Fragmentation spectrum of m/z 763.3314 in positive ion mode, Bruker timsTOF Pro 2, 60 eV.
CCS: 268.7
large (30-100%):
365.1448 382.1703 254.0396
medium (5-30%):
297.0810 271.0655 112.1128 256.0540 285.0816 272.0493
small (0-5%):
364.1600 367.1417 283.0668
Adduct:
[2M+H]+
Empirical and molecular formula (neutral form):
C20H23N5OS
Assigned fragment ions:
382.1703 C20H24N5OS+, 297.0810 C15H13N4OS+, 271.0655 C13H11N4OS+, 254.0396 C13H8N3OS+, 112.1128 C7H14N+
Structure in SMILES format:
c1(-c2cnn(-c3ccccc3)c2)nc(C(=O)N2CCCC(C(C)N)C2)cs1
